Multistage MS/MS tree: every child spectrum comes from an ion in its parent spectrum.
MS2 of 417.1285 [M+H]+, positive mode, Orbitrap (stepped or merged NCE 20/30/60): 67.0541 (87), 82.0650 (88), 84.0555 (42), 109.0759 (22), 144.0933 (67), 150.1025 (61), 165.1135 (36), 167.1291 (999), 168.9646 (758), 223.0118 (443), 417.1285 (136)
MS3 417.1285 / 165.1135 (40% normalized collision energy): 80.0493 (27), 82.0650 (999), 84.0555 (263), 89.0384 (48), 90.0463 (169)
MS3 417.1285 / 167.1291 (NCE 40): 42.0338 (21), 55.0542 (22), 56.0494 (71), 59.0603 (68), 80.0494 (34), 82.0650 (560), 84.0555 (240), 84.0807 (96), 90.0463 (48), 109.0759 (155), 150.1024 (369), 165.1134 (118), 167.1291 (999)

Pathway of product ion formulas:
C20H26BrN4O+, minus C12H13BrO gives C8H13N4+
C20H26BrN4O+, minus C12H11BrO gives C8H15N4+
{"formula": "C20H25BrN4O", "smiles": "Cn1cnnc1C1CCN(C(=O)C2(c3cccc(Br)c3)CCCC2)CC1"}
